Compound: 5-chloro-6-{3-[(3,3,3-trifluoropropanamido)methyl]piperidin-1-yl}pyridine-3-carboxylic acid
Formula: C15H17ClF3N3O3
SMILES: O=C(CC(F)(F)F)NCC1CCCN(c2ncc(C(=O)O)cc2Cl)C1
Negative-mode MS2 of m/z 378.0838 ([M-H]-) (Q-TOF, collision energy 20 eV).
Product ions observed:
**s [>30%]** 314.0881 [C14H15ClF2N3O-]	358.0771 [C15H15ClF2N3O3-]	378.0845 [C15H16ClF3N3O3-]
**m [5-30%]** 278.1105 [C14H14F2N3O-]
**w [<5%]** 250.0758	294.0818 [C14H14ClFN3O-]	298.1158 [C14H15F3N3O-]
